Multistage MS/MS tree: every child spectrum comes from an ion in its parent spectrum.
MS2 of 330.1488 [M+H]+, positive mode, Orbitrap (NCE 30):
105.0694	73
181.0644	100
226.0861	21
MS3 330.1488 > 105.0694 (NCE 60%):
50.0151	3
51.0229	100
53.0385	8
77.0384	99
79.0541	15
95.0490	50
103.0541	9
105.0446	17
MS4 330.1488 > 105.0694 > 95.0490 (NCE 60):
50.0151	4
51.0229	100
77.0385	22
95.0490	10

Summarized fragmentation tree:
C22H20NO2+ -(C14H11NO2)-> C8H9+
{"formula": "C22H19NO2", "smiles": "CC(NC(=O)C1c2ccccc2Oc2ccccc21)c1ccccc1", "name": "N-(1-phenylethyl)-9H-xanthene-9-carboxamide"}
